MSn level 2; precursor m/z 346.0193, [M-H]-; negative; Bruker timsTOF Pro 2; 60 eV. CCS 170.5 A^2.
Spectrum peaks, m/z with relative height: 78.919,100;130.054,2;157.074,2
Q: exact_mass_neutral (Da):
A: 347.0269
Q: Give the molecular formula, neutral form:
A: C15H14BrN3O2
Q: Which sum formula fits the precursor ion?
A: C15H13BrN3O2-
Q: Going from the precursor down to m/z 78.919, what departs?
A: C15H13N3O2
Q: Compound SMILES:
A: O=C(NCCCc1nc2ccccc2[nH]1)c1coc(Br)c1
